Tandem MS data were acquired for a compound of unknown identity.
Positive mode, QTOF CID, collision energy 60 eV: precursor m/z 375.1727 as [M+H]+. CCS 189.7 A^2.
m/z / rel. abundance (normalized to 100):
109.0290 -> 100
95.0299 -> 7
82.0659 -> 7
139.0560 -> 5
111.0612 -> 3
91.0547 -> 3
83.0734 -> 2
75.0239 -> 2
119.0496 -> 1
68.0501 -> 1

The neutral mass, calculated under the [M+H]+ assumption, is 375.1727 - 1.0073 = 374.1654 Da.
Of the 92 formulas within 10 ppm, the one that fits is C20H23FN2O4 (+3.3 ppm, RDBE 10).
Fragments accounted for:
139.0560 C8H8FO+, loss of C12H16N2O3
111.0612 C7H8F+, loss of C13H16N2O4
95.0299 C6H4F+, loss of C14H20N2O4
91.0547 C7H7+, loss of C13H17FN2O4
82.0659 C5H8N+, loss of C15H16FNO4
Output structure Cc1occc1C(=O)NC1CCN(C(=O)C(C)Oc2cccc(F)c2)CC1, formula C20H23FN2O4.
